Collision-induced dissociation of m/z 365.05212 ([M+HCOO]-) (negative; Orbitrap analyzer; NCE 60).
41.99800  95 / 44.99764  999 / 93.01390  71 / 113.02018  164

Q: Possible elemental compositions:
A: C8H18ClN2O7P (-0.3 ppm), C14H10F2N4OS (-1.3 ppm), C12H13FO9 (-1.4 ppm); 44 CHNOPSFCl formulas within 5 ppm
Q: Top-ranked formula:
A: C14H10F2N4OS
Q: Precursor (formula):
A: C15H11F2N4O3S-
Q: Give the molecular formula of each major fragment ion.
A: 113.02018 C6H3F2-, 93.01390 C6H2F-, 41.99800 CNO-
Q: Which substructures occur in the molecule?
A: amide; benzene ring; thiophene; aryl fluoride
Q: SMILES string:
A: O=C(NCc1cn(-c2ccsc2)nn1)c1c(F)cccc1F
